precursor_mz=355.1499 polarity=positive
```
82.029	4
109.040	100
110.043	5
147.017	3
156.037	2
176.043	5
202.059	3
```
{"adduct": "[M+H]+", "neutral_mass": "354.1416", "formula": "C15H17F3N6O", "precursor_ion": "C15H18F3N6O+", "smiles": "Cn1cc(C(=O)NC2CCN(c3nccc(C(F)(F)F)n3)CC2)cn1", "instrument": "Bruker timsTOF Pro 2", "collision_energy": "60 eV", "ccs": "181.2"}
